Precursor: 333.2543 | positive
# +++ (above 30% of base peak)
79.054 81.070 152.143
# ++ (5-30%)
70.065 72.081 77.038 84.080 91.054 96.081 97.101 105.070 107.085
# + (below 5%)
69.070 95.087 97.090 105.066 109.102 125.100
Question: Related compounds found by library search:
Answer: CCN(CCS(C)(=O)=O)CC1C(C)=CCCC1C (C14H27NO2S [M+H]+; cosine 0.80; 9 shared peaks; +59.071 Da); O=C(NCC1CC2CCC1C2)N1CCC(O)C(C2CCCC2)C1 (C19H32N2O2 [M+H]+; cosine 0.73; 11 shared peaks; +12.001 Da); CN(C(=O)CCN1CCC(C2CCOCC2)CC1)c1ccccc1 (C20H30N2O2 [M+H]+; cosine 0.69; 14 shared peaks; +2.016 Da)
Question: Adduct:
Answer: [M+H-H2O]+
Question: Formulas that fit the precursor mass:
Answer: C17H35FN2O4 (-1.4 ppm), C20H34N2O3 (+1.8 ppm), C18H39O4P (-2.9 ppm), C13H31FN8O2 (+6.2 ppm), C20H37ClF2 (+6.9 ppm); 17 CHNOPSFCl formulas within 10 ppm
Question: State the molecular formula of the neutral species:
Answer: C20H34N2O3
Question: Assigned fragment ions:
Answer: 152.143 C10H18N+, 107.085 C8H11+, 96.081 C6H10N+, 91.054 C7H7+, 81.070 C6H9+, 79.054 C6H7+, 77.038 C6H5+, 72.081 C4H10N+
Question: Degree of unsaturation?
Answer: 5
Question: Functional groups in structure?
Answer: amide, morpholine
Question: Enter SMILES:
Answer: CC1(C)CN(C(=O)CNC(=O)CCC2CCCC2)CC2(CCCC2)O1
Question: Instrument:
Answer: Bruker timsTOF Pro 2
Question: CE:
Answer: 60 eV
Question: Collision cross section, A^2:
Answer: 188.6
